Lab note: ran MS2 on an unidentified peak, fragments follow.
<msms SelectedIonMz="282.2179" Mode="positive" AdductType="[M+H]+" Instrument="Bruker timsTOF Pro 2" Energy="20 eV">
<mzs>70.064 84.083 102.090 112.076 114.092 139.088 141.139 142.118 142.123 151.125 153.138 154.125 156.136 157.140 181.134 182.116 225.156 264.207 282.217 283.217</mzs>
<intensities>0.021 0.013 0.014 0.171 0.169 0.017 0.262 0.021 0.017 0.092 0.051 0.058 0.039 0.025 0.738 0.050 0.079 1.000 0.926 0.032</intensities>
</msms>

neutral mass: 281.2103
precursor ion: C15H28N3O2+
fragments: 264.207 C15H26N3O+; 181.134 C10H17N2O+; 141.139 C8H17N2+
neutral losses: H2O (water) to 264.207
diagnostic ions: 70.064 = pyrrolinium (proline/pyrrolidine immonium)
formula: C15H27N3O2
rdbe: 4
groups: amide; secondary amine; pyrrolidine
smiles: C(NCC1CCCO1)C(=O)N(CC1CCCN1)C1CC1
